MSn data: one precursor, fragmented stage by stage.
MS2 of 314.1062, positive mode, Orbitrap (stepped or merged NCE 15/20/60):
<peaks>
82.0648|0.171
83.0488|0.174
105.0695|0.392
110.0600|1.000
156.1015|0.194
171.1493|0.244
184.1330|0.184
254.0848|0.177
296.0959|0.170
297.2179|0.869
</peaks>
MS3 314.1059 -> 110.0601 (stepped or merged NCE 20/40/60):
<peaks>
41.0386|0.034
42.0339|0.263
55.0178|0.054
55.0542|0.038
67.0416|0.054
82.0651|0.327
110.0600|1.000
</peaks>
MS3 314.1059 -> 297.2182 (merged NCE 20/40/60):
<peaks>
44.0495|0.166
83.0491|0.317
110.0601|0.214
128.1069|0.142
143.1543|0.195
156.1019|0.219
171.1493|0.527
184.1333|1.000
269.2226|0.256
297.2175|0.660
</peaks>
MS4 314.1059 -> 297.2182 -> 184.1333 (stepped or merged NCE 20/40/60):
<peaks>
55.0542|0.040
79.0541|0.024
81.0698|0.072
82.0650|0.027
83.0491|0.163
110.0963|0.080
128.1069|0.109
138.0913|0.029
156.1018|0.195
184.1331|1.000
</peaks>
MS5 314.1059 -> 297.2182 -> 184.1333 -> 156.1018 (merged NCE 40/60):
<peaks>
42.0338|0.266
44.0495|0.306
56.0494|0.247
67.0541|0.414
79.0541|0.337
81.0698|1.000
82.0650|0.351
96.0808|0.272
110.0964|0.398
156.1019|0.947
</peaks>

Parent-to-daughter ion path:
C14H20NO5S+ -(C8H12O4S)-> C6H8NO+
What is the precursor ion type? [M+H]+. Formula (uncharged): C14H19NO5S. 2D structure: Cc1ccc(S(=O)(=O)N2CCOC(CC(=O)O)C2)cc1C.
